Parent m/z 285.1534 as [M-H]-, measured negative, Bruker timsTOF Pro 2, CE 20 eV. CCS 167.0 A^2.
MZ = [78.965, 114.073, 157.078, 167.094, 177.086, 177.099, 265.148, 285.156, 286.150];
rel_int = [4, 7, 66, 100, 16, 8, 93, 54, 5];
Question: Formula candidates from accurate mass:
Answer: C13H20F2N4O (+0.6 ppm), C15H26O3S (+1.4 ppm), C12H25ClF2N2O (-5.8 ppm), C13H23FN4S (-7.2 ppm); 13 CHNOPSFCl formulas within 10 ppm
Question: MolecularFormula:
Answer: C13H20F2N4O
Question: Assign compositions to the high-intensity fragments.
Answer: 265.148 C13H18FN4O-; 177.086 C7H11F2N2O-; 167.094 C7H11N4O-; 114.073 C6H9FN-
Question: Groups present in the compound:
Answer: urea, pyrazole
Question: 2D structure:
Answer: c1c(CCNC(=O)NC2CCC(F)(F)CC2)cnn1C
